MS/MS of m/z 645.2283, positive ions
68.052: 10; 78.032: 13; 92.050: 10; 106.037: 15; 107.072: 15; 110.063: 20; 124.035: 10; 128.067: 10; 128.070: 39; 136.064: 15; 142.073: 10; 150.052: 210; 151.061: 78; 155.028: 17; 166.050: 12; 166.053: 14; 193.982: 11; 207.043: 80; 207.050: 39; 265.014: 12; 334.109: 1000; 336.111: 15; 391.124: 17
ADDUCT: [2M+Na]+
FORMULA: C15H21NO4S
PRECURSOR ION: C30H42N2NaO8S2+
FRAGMENTS: 334.109 C15H21NNaO4S+, 150.052 C6H9NNaO2+, 128.070 C6H10NO2+
GROUPS: carboxylic acid; sulfonamide; benzene ring
SMILES: Cc1cc(C)c(S(=O)(=O)N(CCC(=O)O)C2CC2)c(C)c1
INSTRUMENT: Bruker timsTOF Pro 2
COLLISION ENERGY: 60 eV
CCS: 243.5
